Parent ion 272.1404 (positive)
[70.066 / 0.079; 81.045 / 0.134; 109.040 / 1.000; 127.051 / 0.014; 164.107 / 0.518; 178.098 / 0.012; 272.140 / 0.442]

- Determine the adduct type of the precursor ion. [M+H]+
- Possible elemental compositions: C13H22NO3P (-2.2 ppm), C15H17N3O2 (+3.9 ppm), C8H14FN9O (+9.5 ppm); 19 CHNOPSFCl formulas within 10 ppm
- Formula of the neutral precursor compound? C15H17N3O2
- Fragment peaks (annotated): 164.107 C10H14NO+; 109.040 C5H5N2O+; 81.045 C4H5N2+; 70.066 C4H8N+
- Which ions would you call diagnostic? 70.066 = pyrrolinium (proline/pyrrolidine immonium)
- Propose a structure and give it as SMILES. Cc1nc(C(=O)N2CCC(Oc3ccccc3)C2)c[nH]1
- MS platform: Bruker timsTOF Pro 2
- Collision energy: 20/40/60 eV combined
